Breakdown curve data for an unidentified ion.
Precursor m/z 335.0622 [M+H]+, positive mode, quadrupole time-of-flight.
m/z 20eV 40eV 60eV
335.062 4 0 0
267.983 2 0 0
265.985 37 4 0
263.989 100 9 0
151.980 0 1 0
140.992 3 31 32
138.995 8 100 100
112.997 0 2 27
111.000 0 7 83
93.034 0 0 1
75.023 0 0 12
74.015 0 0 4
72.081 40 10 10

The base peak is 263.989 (C12H7ClNO2S+) when the collision energy is low and 138.995 (C7H4ClO+) when it is high.
Q: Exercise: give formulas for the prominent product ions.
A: 263.989 C12H7ClNO2S+, 138.995 C7H4ClO+, 111.000 C6H4Cl+, 75.023 C6H3+, 72.081 C4H10N+
Q: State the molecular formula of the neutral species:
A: C16H15ClN2O2S
Q: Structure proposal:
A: O=C(Nc1sccc1C(=O)N1CCCC1)c1ccccc1Cl
Q: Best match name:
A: 2-chloro-N-[3-(pyrrolidine-1-carbonyl)thiophen-2-yl]benzamide
